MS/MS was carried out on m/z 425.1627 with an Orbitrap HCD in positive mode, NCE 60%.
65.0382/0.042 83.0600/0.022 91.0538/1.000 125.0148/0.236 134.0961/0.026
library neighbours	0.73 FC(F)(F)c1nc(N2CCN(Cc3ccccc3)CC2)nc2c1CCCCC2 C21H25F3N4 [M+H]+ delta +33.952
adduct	[M+H]+
formula	C24H25ClN2O3
precursor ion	C24H26ClN2O3+
fragments	125.0148 C7H6Cl+, 91.0538 C7H7+, 65.0382 C5H5+
diagnostic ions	125.0148 = chlorobenzyl; 91.0538 = benzyl/tropylium
rdbe	13
smiles	c1(COc2coc(CN3CCN(Cc4ccccc4)CC3)cc2=O)cccc(Cl)c1
